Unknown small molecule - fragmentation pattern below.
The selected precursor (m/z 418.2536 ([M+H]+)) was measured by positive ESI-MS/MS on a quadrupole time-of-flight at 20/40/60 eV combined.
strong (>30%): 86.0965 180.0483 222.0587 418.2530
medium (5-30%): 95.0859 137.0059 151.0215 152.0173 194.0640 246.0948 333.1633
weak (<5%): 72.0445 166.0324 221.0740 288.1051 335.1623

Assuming [M+H]+, subtracting the adduct gives 418.2536 - 1.0073 = 417.2463 Da for the neutral.
The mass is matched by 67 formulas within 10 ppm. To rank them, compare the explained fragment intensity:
C23H35N3O2S +3.2 ppm, 99%
C18H36ClN7S +5.2 ppm, 93%
C15H31N9O5 +3.6 ppm, 89%
C20H36FN3O3S +0.4 ppm, 62%
Top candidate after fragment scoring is C23H35N3O2S at +3.2 ppm with RDBE 8.
Explained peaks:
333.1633 C18H25N2O2S+, loss of piperidine (C5H11N)
222.0587 C11H12NO2S+, loss of C12H24N2
194.0640 C10H12NOS+, loss of C13H24N2O
180.0483 C9H10NOS+, loss of C14H26N2O
86.0965 C5H12N+, loss of C18H24N2O2S
Fragment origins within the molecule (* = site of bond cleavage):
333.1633 *C1(CNC(=O)c2ccccc2SCC(=O)N(C)C)CCCCC1
222.0587 *C(=O)c1ccccc1SCC(=O)N(C)C
194.0640 *c1ccccc1SCC(=O)N(C)C
86.0965 *N1CCCCC1
With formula C23H35N3O2S, the structure that explains the spectrum is CN(C)C(=O)CSc1ccccc1C(=O)NCC1(N2CCCCC2)CCCCC1.
